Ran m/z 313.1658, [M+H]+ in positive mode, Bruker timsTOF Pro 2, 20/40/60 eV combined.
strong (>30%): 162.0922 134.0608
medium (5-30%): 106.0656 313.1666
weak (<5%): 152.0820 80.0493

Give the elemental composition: C17H20N4O2. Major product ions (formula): 162.0922 C10H12NO+, 134.0608 C8H8NO+, 106.0656 C7H8N+. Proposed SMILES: C1COC(c2ccncc2)C(NC(=O)Nc2cncc(C)c2)C1.
